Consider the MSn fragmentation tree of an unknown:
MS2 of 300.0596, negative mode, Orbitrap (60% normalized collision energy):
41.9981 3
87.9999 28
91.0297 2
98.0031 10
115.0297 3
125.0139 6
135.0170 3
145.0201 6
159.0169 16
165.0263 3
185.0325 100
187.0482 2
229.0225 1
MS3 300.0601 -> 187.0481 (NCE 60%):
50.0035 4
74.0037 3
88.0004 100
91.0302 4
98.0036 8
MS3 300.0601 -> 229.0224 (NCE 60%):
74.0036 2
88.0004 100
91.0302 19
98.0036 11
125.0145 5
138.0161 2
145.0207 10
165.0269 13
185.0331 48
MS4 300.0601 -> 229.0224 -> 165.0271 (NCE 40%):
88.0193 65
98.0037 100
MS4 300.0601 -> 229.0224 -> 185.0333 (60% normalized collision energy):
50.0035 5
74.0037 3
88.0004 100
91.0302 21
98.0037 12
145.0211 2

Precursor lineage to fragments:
C12H9F3N3O3- -(C4H3NO3)-> C8H6F3N2-
adduct	[M-H]-
formula	C12H10F3N3O3
smiles	CC(NC(=O)c1ccn2cc(C(F)(F)F)nc2c1)C(=O)O
